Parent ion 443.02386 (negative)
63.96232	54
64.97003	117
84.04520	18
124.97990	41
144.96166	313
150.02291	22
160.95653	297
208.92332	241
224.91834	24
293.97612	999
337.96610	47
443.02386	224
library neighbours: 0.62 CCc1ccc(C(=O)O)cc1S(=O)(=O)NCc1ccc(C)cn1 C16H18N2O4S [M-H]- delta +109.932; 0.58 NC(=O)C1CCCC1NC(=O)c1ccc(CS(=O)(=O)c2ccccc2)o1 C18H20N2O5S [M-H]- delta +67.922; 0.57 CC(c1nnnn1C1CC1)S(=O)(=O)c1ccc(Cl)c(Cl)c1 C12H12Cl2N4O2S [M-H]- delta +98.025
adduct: [M-H]-
formula: C18H18Cl2N2O5S
fragments: 293.97612 C10H10Cl2NO3S-, 208.92332 C6H3Cl2O2S-, 144.96166 C6H3Cl2-, 64.97003 HO2S-, 63.96232 O2S-
groups: amide, methoxy, sulfonamide, benzene ring, morpholine, aryl chloride
smiles: C(=O)(Nc1ccc(OC)cc1)c1cc(S(=O)(=O)N2CCOCC2)c(Cl)cc1Cl
instrument: Orbitrap ID-X, MSn scans merged into one pseudo-MS2
collision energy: NCE 20/30/40/60 merged
